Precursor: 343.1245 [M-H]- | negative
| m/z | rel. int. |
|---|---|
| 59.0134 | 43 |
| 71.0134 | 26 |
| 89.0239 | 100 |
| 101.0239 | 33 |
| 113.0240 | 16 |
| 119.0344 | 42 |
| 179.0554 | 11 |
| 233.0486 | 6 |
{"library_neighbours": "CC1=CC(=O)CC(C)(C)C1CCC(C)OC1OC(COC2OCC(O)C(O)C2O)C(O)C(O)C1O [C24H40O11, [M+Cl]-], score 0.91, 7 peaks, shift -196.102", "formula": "C17H20N4O2S", "groups": "amide; aniline nitrogen; benzene ring; thiazole", "smiles": "c1ccccc1Nc1nc(C(N)=O)c(NC(=O)C2CCCCC2)s1", "instrument": "Orbitrap ID-X", "collision_energy": "NCE 30%"}
